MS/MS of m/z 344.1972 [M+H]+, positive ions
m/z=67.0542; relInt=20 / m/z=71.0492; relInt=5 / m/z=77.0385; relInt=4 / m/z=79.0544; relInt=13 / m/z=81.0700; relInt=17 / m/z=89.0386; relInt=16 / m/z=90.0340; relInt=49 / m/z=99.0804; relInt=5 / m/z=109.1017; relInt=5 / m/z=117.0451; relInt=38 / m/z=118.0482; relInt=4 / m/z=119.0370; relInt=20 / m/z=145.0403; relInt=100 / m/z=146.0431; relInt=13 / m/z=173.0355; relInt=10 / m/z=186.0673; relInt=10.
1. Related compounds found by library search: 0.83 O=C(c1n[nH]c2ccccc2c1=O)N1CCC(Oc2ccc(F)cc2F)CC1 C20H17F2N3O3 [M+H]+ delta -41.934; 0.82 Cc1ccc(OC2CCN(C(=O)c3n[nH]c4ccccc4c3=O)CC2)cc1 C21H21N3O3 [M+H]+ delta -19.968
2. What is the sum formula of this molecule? C19H25N3O3
3. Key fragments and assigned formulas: 145.0403 C8H5N2O+, 117.0451 C7H5N2+, 81.0700 C6H9+, 79.0544 C6H7+, 67.0542 C5H7+
4. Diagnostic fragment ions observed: 77.0385 = phenyl
5. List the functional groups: amide, methoxy, benzene ring
6. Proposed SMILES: CCC1(CC)C(OC)CC1N(C)C(=O)c1n[nH]c2ccccc2c1=O
7. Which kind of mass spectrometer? Bruker timsTOF Pro 2
8. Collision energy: 60 eV
9. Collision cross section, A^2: 182.9
